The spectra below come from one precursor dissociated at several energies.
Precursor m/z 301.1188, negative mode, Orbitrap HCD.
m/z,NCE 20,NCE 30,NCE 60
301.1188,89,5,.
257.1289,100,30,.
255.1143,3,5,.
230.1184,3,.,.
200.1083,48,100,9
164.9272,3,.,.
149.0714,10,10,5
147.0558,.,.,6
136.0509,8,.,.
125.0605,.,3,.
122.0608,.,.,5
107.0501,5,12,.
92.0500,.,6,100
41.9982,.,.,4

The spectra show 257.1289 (C15H17N2O2-) as the strongest signal at low energy, with 92.0500 (C6H6N-) taking its place at high energy.
{"adduct": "[M-H]-", "fragments": "257.1289 C15H17N2O2-; 200.1083 C13H14NO-; 149.0714 C8H9N2O-; 107.0501 C7H7O-; 92.0500 C6H6N-", "formula": "C16H18N2O4", "smiles": "O=C(O)CNC(=O)c1ccc(NC(=O)CC2C=CCC2)cc1"}
